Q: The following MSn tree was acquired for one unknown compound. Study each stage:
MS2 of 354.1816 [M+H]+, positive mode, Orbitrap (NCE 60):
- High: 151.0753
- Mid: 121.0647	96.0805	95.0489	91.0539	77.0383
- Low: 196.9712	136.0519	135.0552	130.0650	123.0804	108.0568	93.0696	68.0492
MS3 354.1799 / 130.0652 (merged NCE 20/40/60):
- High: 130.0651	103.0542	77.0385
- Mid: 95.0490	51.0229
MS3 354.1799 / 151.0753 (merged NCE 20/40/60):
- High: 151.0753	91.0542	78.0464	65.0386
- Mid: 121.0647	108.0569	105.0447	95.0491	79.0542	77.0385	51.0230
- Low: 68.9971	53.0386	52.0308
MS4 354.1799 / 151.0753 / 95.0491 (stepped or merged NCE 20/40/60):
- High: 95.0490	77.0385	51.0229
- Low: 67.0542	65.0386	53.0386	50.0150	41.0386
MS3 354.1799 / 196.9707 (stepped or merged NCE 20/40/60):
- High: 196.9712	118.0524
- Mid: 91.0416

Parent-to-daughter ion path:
C20H24N3O3+, minus C11H16N2O3 gives C9H8N+
C20H24N3O3+, minus C11H13N3O gives C9H11O2+, minus C3H4O gives C6H7O+
Suggest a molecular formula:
C20H23N3O3
Record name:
2-{4-[(3,5-dimethoxyphenyl)methyl]piperazin-1-yl}-1,3-benzoxazole
Inferred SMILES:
COc1cc(CN2CCN(c3nc4ccccc4o3)CC2)cc(OC)c1
